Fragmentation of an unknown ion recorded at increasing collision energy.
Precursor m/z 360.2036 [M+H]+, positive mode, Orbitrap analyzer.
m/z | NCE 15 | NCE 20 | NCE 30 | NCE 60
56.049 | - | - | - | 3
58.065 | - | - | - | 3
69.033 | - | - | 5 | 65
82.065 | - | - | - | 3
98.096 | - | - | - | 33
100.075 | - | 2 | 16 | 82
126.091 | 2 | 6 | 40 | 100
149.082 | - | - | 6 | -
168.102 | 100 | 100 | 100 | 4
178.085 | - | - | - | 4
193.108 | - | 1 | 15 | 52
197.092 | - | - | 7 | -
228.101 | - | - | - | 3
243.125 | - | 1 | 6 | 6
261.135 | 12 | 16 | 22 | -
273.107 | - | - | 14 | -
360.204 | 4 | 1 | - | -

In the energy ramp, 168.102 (C9H14NO2+) starts as the base peak and 126.091 (C7H12NO+) ends as it.
{"formula": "C18H25N5O3", "smiles": "Cc1cc2c(c(NC(=O)CC(C)N3CCCCC3=O)nn2C)c(=O)n1C"}
